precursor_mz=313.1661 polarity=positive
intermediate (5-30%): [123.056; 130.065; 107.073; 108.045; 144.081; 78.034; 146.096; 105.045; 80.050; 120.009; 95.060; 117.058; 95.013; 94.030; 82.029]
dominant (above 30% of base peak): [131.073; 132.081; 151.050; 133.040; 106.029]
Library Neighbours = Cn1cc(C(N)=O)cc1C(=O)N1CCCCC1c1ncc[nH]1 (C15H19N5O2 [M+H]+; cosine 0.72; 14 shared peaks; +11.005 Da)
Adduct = [M+H]+
Formula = C17H20N4O2
Fragments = 151.050 C7H7N2O2+; 132.081 C9H10N+; 131.073 C9H9N+
Smiles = Cc1cccc(C2CCCN2C(=O)c2cc(C(N)=O)cn2C)n1
Instrument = Bruker timsTOF Pro 2
Collision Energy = 60 eV
Ccs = 177.5
